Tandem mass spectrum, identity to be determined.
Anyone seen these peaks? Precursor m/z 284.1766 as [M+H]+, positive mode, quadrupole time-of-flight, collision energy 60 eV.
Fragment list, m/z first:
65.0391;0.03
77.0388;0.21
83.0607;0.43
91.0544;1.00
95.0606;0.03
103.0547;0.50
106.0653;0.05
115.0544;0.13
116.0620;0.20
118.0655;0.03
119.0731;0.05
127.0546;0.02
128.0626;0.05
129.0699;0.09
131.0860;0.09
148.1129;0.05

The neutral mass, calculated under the [M+H]+ assumption, is 284.1766 - 1.0073 = 283.1693 Da.
Mass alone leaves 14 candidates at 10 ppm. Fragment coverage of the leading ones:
C14H22FN3O2 -1.0 ppm, 92%
C17H21N3O +3.0 ppm, 100%
C10H18FN9 +8.5 ppm, 99%
Since C17H21N3O explains more fragment intensity than any rival, it was chosen (+3.0 ppm, RDBE 9).
Consistent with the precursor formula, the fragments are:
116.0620 C9H8+, loss of C8H14N3O
103.0547 C8H7+, loss of C9H15N3O
91.0544 C7H7+, loss of C10H15N3O
83.0607 C4H7N2+, loss of C13H15NO
77.0388 C6H5+, loss of C11H17N3O; phenyl
Putative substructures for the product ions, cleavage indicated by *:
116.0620 *C1(c2ccccc2)CC1
83.0607 *n1cc(C)cn1
77.0388 *c1ccccc1
Solution: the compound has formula C17H21N3O and SMILES Cc1cnn(CCC(=O)NCC2(c3ccccc3)CC2)c1.
